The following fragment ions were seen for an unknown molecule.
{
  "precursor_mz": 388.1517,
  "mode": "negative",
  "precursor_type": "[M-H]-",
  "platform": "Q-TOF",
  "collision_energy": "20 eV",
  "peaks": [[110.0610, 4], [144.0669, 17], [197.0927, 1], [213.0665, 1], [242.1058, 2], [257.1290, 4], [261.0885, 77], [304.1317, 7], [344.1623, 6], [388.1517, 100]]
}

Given [M-H]-, one obtains M = 388.1517 + 1.0073 = 389.1590 Da.
102 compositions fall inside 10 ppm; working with C19H23N3O6 (+0.7 ppm; RDBE 10).
Top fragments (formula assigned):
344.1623 C18H22N3O4-, loss of carbon dioxide (CO2)
304.1317 C15H18N3O4-, loss of C4H4O2
144.0669 C6H10NO3-, loss of C13H12N2O3
110.0610 C6H8NO-, loss of C13H14N2O5
Product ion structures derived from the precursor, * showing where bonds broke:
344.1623 *CC1CN(C(=O)CCc2nc(-c3ccc(OCC)cc3)no2)CCO1
304.1317 *OCCN(*)C(=O)CCc1nc(-c2ccc(OCC)cc2)no1
144.0669 *N1CCOC(CC(=O)O)C1
The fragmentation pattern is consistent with CCOc1ccc(-c2noc(CCC(=O)N3CCOC(CC(=O)O)C3)n2)cc1, formula C19H23N3O6.
